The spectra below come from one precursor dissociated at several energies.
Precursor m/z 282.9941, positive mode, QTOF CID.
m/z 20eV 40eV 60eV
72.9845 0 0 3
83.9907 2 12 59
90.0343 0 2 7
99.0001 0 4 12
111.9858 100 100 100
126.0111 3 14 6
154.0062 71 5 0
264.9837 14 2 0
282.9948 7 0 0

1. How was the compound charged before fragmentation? [M+H]+
2. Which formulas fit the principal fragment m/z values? 264.9837 C11H6ClN2O2S+, 154.0062 C7H5ClNO+, 126.0111 C6H5ClN+, 111.9858 C4H2NOS+, 83.9907 C3H2NS+
3. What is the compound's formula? C11H7ClN2O3S
4. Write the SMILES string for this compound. C(=O)(O)c1cc(Cl)cc(NC(=O)c2cscn2)c1
5. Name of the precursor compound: 3-chloro-5-(1,3-thiazole-4-amido)benzoic acid
